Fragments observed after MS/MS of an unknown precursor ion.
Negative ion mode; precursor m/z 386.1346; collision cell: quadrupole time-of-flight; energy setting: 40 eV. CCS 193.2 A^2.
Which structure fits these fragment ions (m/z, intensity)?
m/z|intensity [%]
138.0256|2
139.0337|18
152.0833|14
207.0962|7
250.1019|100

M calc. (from [M-H]-): 386.1346 + 1.0073 = 387.1419 Da
Formula: C20H22FN3O2S, +0.5 ppm, RDBE 11 (one of 109 candidates at 10 ppm).
Diagnostic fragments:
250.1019 C12H16N3OS-, loss of C8H5FO
207.0962 C11H15N2S-, loss of C9H6FNO2
139.0337 C6H7N2S-, loss of C14H14FNO2
These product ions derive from O=C(Nc1nc(C2CC2)cs1)C1CCCN(C(=O)Cc2ccc(F)cc2)C1, molecular formula C20H22FN3O2S.
